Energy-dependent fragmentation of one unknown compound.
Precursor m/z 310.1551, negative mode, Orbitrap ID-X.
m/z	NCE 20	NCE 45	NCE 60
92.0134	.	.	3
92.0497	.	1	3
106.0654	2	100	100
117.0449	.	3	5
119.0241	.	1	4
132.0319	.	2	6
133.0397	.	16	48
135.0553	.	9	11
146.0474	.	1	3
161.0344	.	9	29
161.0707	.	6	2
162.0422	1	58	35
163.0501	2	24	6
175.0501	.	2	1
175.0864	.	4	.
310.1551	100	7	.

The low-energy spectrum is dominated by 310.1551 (C18H20N3O2-), the high-energy spectrum by 106.0654 (C7H8N-).
Which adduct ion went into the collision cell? [M-H]-. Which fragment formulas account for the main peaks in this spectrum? 163.0501 C8H7N2O2-, 162.0422 C8H6N2O2-, 161.0344 C8H5N2O2-, 135.0553 C7H7N2O-, 133.0397 C7H5N2O-, 106.0654 C7H8N-. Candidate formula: C18H21N3O2. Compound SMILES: CN(CCCNc1cccc2c1NC(=O)CO2)c1ccccc1.
